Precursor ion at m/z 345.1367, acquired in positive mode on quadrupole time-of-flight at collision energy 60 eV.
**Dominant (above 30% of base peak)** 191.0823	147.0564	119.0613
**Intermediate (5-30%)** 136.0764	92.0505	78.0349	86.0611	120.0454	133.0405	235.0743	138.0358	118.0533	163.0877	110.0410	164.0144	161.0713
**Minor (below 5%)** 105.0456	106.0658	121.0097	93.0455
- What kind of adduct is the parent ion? [M+H]+
- Composition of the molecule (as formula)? C17H17FN4O3
- Compound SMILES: NC(=O)c1ccc(F)c(NC(=O)c2ccc(N3CCOCC3)nc2)c1
